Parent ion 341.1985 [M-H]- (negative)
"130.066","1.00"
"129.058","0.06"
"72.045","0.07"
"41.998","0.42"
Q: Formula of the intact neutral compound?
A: C19H26N4O2
Q: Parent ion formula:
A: C19H25N4O2-
Q: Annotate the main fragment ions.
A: 130.066 C9H8N-; 129.058 C9H7N-; 72.045 C3H6NO-; 41.998 CNO-
Q: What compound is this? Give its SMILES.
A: CC(=O)N(C)C1CCN(C(=O)NCCc2cccc3[nH]ccc23)CC1
Q: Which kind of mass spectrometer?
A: Orbitrap ID-X
Q: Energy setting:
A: NCE 60
